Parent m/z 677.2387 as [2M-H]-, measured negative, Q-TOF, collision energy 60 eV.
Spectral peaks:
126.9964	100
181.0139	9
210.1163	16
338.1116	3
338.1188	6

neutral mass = 339.1237
formula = C17H22ClNO4
precursor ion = C34H43Cl2N2O8-
rdbe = 7
smiles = CC(Oc1ccccc1Cl)C(=O)N1CCCC(CCC(=O)O)C1
